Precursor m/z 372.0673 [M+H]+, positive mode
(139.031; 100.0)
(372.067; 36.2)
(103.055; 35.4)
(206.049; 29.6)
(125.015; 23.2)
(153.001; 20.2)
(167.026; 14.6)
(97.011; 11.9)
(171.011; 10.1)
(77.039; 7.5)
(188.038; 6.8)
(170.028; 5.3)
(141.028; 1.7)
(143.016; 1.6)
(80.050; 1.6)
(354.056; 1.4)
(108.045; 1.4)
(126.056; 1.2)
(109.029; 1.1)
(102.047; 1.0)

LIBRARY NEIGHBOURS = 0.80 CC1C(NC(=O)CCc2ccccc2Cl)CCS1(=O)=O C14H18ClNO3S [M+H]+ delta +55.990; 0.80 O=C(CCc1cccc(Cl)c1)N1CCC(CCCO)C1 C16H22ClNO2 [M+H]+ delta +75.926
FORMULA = C16H18ClNO5S
FRAGMENTS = 206.049 C7H12NO4S+; 139.031 C8H8Cl+; 103.055 C8H7+
DIAGNOSTIC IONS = 125.015 = chlorobenzyl, 77.039 = phenyl
SMILES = O=C(O)C1CCS(=O)(=O)C12CN(C(=O)CCc1ccccc1Cl)C2
INSTRUMENT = Bruker timsTOF Pro 2
COLLISION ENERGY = 20/40/60 eV combined
CCS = 179.7
